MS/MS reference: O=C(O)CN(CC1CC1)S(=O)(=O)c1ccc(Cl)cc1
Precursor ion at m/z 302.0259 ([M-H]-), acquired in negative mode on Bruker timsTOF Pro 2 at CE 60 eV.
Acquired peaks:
LARGE, over 30%	111.001
MEDIUM, 5 to 30%	126.996, 174.963
Ion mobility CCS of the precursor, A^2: 165.9
